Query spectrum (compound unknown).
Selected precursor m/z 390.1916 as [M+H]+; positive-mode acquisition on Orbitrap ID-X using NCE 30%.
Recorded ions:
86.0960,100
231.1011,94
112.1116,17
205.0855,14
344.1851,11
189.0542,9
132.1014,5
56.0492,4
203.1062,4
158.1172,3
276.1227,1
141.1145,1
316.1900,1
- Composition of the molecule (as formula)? C21H27NO6
- Output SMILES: CCCc1cc(=O)oc2cc(OC(C)C(=O)NC(CC(C)C)C(=O)O)ccc12
